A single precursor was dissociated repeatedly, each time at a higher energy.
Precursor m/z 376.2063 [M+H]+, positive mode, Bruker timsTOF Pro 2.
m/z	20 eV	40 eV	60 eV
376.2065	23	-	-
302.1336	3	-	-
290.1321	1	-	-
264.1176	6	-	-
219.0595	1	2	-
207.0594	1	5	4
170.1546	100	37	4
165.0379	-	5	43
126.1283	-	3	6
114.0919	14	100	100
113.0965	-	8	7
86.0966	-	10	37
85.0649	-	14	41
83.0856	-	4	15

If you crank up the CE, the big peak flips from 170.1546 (C10H20NO+) to 114.0919 (C6H12NO+).
FRAGMENTS	170.1546 C10H20NO+; 114.0919 C6H12NO+; 86.0966 C5H12N+; 85.0649 C5H9O+; 83.0856 C6H11+
FORMULA	C20H29N3O2S
SMILES	CCN(Cc1nnc(-c2cc3c(s2)CCCC3)o1)C1CCOC(C)(C)C1
